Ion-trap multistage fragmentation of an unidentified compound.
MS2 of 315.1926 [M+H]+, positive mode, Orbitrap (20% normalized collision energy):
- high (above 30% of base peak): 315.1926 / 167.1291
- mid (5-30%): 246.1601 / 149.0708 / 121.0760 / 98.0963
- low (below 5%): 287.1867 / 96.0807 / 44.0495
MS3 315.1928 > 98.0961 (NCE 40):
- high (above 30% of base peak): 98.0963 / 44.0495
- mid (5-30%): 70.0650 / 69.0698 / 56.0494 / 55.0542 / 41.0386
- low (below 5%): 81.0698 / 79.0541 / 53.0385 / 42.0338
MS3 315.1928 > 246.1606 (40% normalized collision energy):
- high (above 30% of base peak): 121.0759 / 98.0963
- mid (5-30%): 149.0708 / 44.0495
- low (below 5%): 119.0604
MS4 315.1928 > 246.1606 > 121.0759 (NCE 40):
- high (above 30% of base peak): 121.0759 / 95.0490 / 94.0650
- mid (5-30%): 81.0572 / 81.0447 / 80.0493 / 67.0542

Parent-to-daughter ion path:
C16H23N6O+ -(C10H11N5O)-> C6H12N+
C16H23N6O+ -(C2H3N3)-> C14H20N3O+ -(C7H11NO)-> C7H9N2+
Give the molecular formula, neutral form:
C16H22N6O
SMILES:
O=C(C1CCc2cn[nH]c2C1)N1CCCC(Cn2ccnn2)C1
